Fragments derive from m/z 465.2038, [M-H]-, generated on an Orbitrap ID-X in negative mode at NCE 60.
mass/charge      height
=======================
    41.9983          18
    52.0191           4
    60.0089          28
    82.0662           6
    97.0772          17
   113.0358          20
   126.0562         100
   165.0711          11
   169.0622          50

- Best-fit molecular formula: C26H30N2O6
- Precursor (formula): C26H29N2O6-
- Annotate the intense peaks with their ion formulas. 169.0622 C7H9N2O3-, 126.0562 C6H8NO2-, 97.0772 C5H9N2-, 60.0089 CH2NO2-, 41.9983 CNO-
- Can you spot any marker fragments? 41.9983 = cyanate
- RDB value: 13
- Any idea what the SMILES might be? CC(C)(C)OC(=O)NC1(C(=O)O)CCN(C(=O)OCC2c3ccccc3-c3ccccc32)CC1
